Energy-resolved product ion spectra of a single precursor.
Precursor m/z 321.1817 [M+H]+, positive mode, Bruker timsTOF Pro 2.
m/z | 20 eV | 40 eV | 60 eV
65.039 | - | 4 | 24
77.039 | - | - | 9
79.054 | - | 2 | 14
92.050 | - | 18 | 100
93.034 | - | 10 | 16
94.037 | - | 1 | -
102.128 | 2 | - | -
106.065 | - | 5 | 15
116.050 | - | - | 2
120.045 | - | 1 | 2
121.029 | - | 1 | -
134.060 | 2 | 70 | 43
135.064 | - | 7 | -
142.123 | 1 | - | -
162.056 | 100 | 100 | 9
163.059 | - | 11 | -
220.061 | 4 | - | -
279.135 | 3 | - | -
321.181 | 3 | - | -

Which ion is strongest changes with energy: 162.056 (C9H8NO2+) at the low end, 92.050 (C6H6N+) at the high end.
Fragments	162.056 C9H8NO2+, 134.060 C8H8NO+, 106.065 C7H8N+, 93.034 C6H5O+, 92.050 C6H6N+, 79.054 C6H7+, 65.039 C5H5+
Formula	C17H24N2O4
Smiles	c1c(NC(C)=O)cccc1C(=O)OCC(=O)N(C(C)C)C(C)C
